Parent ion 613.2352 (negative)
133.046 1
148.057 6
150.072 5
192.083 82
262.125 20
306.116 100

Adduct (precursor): [2M-H]-. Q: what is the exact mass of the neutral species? 307.1220. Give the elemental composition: C16H18FNO4. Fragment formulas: 262.125 C15H17FNO2-, 192.083 C11H11FNO-, 150.072 C9H9FN-, 148.057 C9H7FN-. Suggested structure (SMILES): O=C(O)c1cc2c(cc1F)CCN(C(=O)CC1(O)CCC1)C2. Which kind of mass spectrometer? Bruker timsTOF Pro 2. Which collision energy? stepped 20/40/60 eV. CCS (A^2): 235.8.
